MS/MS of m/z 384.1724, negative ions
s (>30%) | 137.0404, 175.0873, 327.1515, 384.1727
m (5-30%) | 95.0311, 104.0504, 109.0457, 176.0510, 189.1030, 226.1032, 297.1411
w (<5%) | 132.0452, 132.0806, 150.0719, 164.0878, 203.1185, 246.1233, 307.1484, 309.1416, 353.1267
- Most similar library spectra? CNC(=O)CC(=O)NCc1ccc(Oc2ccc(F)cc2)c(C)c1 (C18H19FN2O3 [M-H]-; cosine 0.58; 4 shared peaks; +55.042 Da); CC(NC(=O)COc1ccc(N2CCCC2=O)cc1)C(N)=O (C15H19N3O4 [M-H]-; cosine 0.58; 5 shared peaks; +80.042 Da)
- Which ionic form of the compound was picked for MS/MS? [M-H]-
- Which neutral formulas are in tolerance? C18H29Cl2N5 (-0.8 ppm), C21H24FN3O3 (-1.3 ppm), C12H20F5N9 (+9.1 ppm); 75 CHNOPSFCl formulas within 10 ppm
- What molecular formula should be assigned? C21H24FN3O3
- Assigned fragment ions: 327.1515 C19H20FN2O2-; 189.1030 C11H13N2O-; 175.0873 C10H11N2O-; 137.0404 C8H6FO-; 109.0457 C7H6F-
- Structure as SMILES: c1c(F)cccc1C1CN(CC(=O)NC(C(=O)NC)c2ccccc2)CCO1
- MS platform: Bruker timsTOF Pro 2
- Energy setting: stepped 20/40/60 eV
- Collision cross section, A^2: 196.6
